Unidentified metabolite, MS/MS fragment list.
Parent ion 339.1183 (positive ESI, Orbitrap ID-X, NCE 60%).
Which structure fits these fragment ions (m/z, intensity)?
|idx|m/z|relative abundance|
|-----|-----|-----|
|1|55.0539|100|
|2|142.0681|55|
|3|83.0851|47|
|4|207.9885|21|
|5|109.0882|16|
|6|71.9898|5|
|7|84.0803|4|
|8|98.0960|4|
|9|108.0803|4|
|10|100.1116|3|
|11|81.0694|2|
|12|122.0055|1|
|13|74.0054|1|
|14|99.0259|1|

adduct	[M+H]+
neutral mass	338.1123
fragments	142.0681 C7H12NS+; 83.0851 C6H11+; 55.0539 C4H7+
diagnostic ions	84.0803 = tetrahydropyridinium (piperidine type)
formula	C16H22N2O2S2
rdbe	7
groups	ester; methoxy; aniline nitrogen; piperidine; thiophene
smiles	N(C(=S)N1CCCC(C)C1)c1sc2c(c1C(=O)OC)CCC2
